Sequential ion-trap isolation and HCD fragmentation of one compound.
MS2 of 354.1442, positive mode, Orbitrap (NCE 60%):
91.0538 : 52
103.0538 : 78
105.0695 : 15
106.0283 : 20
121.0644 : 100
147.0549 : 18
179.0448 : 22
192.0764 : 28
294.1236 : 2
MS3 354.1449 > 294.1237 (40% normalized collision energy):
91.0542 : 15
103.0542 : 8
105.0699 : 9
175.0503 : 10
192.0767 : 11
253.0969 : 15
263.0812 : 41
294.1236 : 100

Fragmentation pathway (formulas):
C19H20N3O4+ -(C2H4O2)-> C17H16N3O2+
{"adduct": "[M+H]+", "formula": "C19H19N3O4", "smiles": "COC(=O)C(Cc1ccccc1)NC(=O)c1cc(C)nc2onc(C)c12"}
